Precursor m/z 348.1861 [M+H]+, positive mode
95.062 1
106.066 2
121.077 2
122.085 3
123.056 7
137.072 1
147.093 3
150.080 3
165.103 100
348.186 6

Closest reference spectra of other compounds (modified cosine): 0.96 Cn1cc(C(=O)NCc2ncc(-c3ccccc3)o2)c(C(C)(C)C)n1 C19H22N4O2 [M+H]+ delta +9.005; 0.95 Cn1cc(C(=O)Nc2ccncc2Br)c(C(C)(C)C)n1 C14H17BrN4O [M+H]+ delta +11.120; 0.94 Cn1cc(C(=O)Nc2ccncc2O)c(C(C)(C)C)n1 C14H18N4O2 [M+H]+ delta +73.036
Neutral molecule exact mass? 347.1780
Empirical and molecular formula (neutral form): C17H25N5OS
Give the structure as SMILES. Cc1csc(N2CCN(C(=O)c3cn(C)nc3C(C)(C)C)CC2)n1
Instrument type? Bruker timsTOF Pro 2
Which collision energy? stepped 20/40/60 eV
CCS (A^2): 187.4
